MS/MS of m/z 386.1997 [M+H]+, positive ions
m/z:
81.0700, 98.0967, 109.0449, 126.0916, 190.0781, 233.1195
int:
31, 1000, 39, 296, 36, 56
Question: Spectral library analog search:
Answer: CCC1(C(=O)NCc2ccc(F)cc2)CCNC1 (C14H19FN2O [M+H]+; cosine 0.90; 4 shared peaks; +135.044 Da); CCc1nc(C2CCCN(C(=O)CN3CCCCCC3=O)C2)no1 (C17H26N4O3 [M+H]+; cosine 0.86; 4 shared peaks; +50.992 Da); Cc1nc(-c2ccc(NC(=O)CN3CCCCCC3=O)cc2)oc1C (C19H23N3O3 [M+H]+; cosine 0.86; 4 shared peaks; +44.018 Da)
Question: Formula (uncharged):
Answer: C20H24FN5O2
Question: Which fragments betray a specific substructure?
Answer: 109.0449 = fluorobenzyl
Question: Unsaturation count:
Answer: 11
Question: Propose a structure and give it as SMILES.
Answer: O=C1CCCCCN1CC(=O)N1CCn2c(Cc3cccc(F)c3)nnc2C1
Question: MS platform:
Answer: Bruker timsTOF Pro 2
Question: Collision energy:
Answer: 60 eV
Question: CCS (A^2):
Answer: 187.9
